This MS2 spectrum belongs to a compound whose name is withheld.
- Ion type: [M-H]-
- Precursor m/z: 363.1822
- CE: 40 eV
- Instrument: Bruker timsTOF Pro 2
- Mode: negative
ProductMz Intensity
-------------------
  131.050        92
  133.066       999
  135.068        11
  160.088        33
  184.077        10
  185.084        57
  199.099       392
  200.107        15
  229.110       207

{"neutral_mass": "364.1899", "precursor_ion": "C21H23N4O2-", "fragments": "229.110 C12H13N4O-; 199.099 C11H11N4-; 185.084 C10H9N4-; 133.066 C9H9O-; 131.050 C9H7O-", "formula": "C21H24N4O2", "rdbe": "12", "groups": "amide; benzene ring; pyrazole; pyrimidine", "smiles": "Cc1cc(C)n2nc(C)c(C(=O)NCCOc3ccc4c(c3)CCC4)c2n1"}
